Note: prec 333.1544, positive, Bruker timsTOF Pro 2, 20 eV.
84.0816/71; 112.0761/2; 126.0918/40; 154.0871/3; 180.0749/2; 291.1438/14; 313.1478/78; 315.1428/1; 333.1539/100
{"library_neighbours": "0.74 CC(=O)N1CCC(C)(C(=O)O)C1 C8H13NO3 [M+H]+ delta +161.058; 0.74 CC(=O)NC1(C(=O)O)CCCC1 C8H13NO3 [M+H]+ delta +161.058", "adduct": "[M+H]+", "candidate_formulas": "C10H21N8O3P (-0.9 ppm), C14H19F3N4O2 (+3.4 ppm), C16H26ClFN2S (-5.4 ppm), C9H22F2N6O3S (+8.8 ppm); 48 CHNOPSFCl formulas within 10 ppm", "formula": "C14H19F3N4O2", "neutral_losses": "FH (hydrogen fluoride) to 313.1478; C2H2O (ketene) to 291.1438", "smiles": "CC(=O)N1CCC(C)(C(=O)Nc2c(C)c(C(F)(F)F)nn2C)C1"}
